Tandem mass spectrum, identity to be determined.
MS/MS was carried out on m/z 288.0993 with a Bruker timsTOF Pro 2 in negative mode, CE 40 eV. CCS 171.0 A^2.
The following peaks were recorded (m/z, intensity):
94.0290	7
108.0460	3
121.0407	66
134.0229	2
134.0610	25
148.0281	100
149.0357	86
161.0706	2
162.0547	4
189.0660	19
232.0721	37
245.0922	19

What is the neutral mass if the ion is [M-H]-? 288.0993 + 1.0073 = 289.1066 Da.
Accurate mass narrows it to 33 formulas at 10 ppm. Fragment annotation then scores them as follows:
C14H15N3O4 +1.1 ppm, 99%
C8H16N7O3P +4.7 ppm, 100%
C12H14F3N3O2 +9.6 ppm, 100%
Tie-break: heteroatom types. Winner C14H15N3O4 (+1.1 ppm, RDBE 9); runner-up C8H16N7O3P needs more element kinds.
The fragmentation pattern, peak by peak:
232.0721 C11H10N3O3-, loss of C3H4O
149.0357 C7H5N2O2-, loss of C7H9NO2
148.0281 C7H4N2O2-, loss of C7H10NO2
134.0610 C8H8NO-, loss of C6H6N2O3
121.0407 C6H5N2O-, loss of C8H9NO3
The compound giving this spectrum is N-(2-methyl-3-oxo-3,4-dihydro-2H-1,4-benzoxazin-6-yl)-5-oxopyrrolidine-2-carboxamide, C14H15N3O4, SMILES CC1Oc2ccc(NC(=O)C3CCC(=O)N3)cc2NC1=O.
